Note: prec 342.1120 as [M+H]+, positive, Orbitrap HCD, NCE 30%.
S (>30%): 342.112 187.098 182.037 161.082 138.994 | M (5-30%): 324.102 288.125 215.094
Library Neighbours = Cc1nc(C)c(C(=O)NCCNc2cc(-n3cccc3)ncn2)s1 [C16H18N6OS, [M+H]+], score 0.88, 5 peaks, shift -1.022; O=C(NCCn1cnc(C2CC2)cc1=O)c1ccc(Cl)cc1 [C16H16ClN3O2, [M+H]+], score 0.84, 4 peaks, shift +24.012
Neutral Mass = 341.1043
Candidate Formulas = C12H13F2N7O3 (-0.2 ppm), C13H25FNO2PS2 (-0.3 ppm), C17H16ClN5O (+1.1 ppm), C9H20ClN7O3S (+3.0 ppm), C12H16ClF4N5 (+4.9 ppm); 40 CHNOPSFCl formulas within 5 ppm
Formula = C17H16ClN5O
Fragments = 187.098 C10H11N4+; 182.037 C9H9ClNO+; 138.994 C7H4ClO+
Groups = amide; benzene ring; pyrimidine; aryl chloride
Smiles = O=C(NCCNc1cc(-n2cccc2)ncn1)c1ccccc1Cl
